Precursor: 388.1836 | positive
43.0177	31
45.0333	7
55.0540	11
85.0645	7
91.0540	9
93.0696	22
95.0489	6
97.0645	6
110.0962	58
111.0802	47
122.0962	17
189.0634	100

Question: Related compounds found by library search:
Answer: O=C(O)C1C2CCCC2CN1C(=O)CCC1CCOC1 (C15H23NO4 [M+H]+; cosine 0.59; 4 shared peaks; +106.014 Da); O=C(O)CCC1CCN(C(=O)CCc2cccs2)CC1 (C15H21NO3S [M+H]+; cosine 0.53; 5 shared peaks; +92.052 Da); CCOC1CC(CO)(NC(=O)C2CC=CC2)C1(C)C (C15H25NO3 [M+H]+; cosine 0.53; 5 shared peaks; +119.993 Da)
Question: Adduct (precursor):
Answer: [M+H]+
Question: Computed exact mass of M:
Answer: 387.1770
Question: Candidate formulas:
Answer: C13H25ClF3N7O (+0.5 ppm), C18H24F3N3O3 (-1.7 ppm), C13H30N3O8P (-1.9 ppm), C15H33NO6S2 (+3.6 ppm), C16H23F6N3O (+4.6 ppm); 41 CHNOPSFCl formulas within 5 ppm
Question: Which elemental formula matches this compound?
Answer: C18H24F3N3O3
Question: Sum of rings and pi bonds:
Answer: 7
Question: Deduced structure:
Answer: CC1(C2CCCN(C(=O)Cn3nc(C(F)(F)F)c4c3CCC4)C2)OCCO1
Question: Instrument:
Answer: Orbitrap ID-X
Question: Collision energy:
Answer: NCE 60
